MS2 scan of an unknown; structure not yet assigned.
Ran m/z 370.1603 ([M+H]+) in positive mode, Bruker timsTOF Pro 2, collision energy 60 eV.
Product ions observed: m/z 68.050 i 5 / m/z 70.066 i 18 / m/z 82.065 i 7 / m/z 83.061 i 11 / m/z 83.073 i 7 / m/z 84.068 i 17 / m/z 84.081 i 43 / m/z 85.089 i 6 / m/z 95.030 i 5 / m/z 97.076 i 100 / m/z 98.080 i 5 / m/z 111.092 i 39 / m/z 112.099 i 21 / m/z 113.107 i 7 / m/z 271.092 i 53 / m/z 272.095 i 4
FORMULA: C17H24FN3O3S
GROUPS: amide, tertiary amine, sulfonamide, benzene ring, piperazine, pyrrolidine, aryl fluoride
SMILES: N1(C(=O)C(C)N2CCN(S(=O)(=O)c3cccc(F)c3)CC2)CCCC1
